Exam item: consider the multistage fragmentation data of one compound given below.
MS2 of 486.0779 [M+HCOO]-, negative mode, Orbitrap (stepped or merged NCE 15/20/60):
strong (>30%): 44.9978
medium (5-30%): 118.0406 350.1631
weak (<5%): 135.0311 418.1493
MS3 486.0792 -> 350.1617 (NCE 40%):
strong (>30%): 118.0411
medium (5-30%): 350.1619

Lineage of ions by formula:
C21H21BrN5O4- -(C2HBrO2)-> C19H20N5O2-
Formula: C20H20BrN5O2
Smiles: O=C(c1noc2c1CCCC2)N1CCn2c(Cc3cccc(Br)c3)nnc2C1
